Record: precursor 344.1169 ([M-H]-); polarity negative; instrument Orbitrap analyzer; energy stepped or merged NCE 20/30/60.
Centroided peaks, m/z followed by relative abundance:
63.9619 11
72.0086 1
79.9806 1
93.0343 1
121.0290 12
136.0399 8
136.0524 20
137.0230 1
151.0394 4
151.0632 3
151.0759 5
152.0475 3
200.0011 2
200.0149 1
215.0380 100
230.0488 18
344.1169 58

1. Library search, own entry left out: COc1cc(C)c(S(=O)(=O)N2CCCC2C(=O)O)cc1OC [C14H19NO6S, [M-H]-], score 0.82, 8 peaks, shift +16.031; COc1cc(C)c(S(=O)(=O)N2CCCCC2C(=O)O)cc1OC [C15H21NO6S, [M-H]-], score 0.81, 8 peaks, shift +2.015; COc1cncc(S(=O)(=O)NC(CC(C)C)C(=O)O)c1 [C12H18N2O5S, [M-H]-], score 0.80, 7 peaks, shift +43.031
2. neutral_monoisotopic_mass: 345.1246
3. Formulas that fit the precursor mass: C15H23NO6S (-1.3 ppm), C11H20ClN9S (-2.6 ppm), C12H20F4N3O2P (+3.6 ppm), C11H17ClFN9O (+3.8 ppm); 27 CHNOPSFCl formulas within 5 ppm
4. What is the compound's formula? C15H23NO6S
5. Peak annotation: 230.0488 C9H12NO4S-; 215.0380 C9H11O4S-; 151.0759 C9H11O2-; 136.0524 C8H8O2-; 63.9619 O2S-
6. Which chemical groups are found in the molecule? carboxylic acid; methoxy; sulfonamide; benzene ring
7. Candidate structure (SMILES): COc1cc(C)c(S(=O)(=O)NC(C(=O)O)C(C)(C)C)cc1OC
